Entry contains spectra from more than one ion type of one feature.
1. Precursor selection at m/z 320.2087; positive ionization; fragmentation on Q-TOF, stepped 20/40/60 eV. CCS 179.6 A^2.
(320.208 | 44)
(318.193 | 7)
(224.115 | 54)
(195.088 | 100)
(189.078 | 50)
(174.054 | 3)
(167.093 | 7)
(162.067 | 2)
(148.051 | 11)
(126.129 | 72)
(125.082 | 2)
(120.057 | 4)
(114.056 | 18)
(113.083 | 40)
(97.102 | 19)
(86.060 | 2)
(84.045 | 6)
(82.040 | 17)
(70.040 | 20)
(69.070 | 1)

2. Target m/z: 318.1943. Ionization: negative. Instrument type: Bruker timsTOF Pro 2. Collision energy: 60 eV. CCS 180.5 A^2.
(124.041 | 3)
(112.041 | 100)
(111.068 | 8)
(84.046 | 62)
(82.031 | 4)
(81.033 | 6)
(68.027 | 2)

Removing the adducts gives 319.2014 from 320.2087 as [M+H]+, 319.2016 from 318.1943 as [M-H]-.
Predicted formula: C16H25N5O2. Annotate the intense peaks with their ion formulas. from the [M+H]+ precursor, 224.115 C9H14N5O2+; 195.088 C8H11N4O2+; 189.078 C9H9N4O+; 126.129 C8H16N+; 113.083 C4H9N4+. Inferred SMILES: CC1CCC(N2CC(C(=O)N(C)Cc3nnc[nH]3)CC2=O)CC1. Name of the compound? N-methyl-1-(4-methylcyclohexyl)-5-oxo-N-[(4H-1,2,4-triazol-3-yl)methyl]pyrrolidine-3-carboxamide.
